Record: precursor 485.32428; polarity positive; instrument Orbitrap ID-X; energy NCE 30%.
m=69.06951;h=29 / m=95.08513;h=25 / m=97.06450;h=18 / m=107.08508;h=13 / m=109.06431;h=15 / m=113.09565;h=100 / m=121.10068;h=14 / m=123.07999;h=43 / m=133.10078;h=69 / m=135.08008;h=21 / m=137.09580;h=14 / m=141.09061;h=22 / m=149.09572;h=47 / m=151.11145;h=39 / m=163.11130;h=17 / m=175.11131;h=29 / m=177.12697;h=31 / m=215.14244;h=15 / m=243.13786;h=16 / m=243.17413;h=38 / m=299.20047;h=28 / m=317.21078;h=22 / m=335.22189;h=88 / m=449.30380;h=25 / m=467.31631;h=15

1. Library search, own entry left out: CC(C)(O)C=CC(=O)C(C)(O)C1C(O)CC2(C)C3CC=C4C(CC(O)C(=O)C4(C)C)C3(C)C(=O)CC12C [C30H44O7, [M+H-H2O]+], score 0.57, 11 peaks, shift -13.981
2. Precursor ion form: [M+H-2H2O]+
3. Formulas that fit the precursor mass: C34H48O2S (+1.2 ppm), C22H48F3N4O4P (+3.1 ppm), C30H48O7 (-3.6 ppm), C21H44F4N6O4 (+4.1 ppm), C28H48ClF3N2O (-5.0 ppm); 53 CHNOPSFCl formulas within 5 ppm
4. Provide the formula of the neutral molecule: C30H48O7
5. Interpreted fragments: 335.22189 C20H31O4+; 243.17413 C17H23O+; 177.12697 C12H17O+; 151.11145 C10H15O+; 149.09572 C10H13O+; 133.10078 C10H13+; 123.07999 C8H11O+; 113.09565 C7H13O+
6. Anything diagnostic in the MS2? 69.06951 = prenyl cation
7. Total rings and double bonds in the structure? 7
8. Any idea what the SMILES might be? CC(C)(O)CCC(=O)C(C)(O)C1C(O)CC2(C)C3CC=C4C(CC(O)C(O)C4(C)C)C3(C)C(=O)CC12C
9. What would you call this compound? Cucurbitacin IIb
10. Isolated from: Hemsleya pengxianensis, Hemsleya macrosperma, among others
